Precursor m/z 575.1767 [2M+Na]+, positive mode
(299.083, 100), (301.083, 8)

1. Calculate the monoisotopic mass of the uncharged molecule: 276.0932
2. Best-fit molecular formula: C14H16N2O2S
3. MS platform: Bruker timsTOF Pro 2
4. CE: 20 eV
5. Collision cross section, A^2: 227.4
